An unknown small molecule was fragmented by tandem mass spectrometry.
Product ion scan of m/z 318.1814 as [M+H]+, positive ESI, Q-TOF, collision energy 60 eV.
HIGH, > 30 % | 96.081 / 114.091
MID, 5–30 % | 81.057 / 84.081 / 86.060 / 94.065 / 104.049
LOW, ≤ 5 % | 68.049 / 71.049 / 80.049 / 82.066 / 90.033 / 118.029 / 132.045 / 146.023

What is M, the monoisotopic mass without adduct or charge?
317.1739
What's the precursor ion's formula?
C17H24N3O3+
Label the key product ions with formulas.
114.091 C6H12NO+, 96.081 C6H10N+, 86.060 C4H8NO+, 84.081 C5H10N+, 81.057 C5H7N+
What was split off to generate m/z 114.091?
C11H12N2O2
Empirical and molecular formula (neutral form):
C17H23N3O3
Determine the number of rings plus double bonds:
8
Title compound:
N-cyclopropyl-3-[2-(3-hydroxypiperidin-1-yl)acetamido]benzamide
Structure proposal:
O=C(CN1CCCC(O)C1)Nc1cccc(C(=O)NC2CC2)c1
